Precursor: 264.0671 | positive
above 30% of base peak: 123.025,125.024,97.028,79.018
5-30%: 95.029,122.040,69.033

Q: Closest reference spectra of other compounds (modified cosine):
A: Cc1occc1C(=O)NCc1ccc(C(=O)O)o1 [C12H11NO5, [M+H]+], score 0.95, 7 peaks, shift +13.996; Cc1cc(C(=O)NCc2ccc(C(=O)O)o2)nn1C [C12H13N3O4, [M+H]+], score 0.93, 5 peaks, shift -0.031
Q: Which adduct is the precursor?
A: [M+H]+
Q: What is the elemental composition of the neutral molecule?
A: C13H10FNO4
Q: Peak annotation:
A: 125.024 C6H5O3+, 123.025 C7H4FO+, 122.040 C7H5FN+, 97.028 C5H5O2+, 95.029 C6H4F+, 69.033 C4H5O+
Q: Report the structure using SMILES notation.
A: O=C(NCc1ccc(C(=O)O)o1)c1ccc(F)cc1
Q: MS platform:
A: Bruker timsTOF Pro 2
Q: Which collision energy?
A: 40 eV
Q: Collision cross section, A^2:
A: 157.3
